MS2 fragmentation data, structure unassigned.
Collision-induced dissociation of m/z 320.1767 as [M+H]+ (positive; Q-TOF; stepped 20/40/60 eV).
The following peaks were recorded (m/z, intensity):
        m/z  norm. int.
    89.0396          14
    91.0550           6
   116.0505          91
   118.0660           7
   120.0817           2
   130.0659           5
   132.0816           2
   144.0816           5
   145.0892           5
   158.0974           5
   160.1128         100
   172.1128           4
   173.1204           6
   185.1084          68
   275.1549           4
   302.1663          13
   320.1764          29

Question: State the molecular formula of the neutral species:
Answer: C20H21N3O
Question: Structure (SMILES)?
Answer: Cc1ccc(N2CCCC(NCc3cccc(C#N)c3)C2=O)cc1
